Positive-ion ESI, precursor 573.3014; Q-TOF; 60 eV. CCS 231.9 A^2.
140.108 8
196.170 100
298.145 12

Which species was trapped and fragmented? [2M+Na]+
Molecular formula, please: C13H25NO3S
Exercise: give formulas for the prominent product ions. 298.145 C13H25NNaO3S+, 196.170 C12H22NO+, 140.108 C8H14NO+
What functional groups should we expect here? amide, sulfone
Translate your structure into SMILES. CC(CS(C)(=O)=O)N(C(=O)CC(C)(C)C)C1CC1
